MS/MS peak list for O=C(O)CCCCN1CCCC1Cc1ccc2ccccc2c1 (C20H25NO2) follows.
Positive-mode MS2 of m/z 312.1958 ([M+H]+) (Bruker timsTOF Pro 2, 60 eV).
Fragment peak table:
strong (>30%): 141.071 115.055 165.070
medium (5-30%): 152.063 84.082 166.078 167.086 70.066
weak (<5%): 179.085 101.060 83.049 180.092
Collision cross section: 168.0
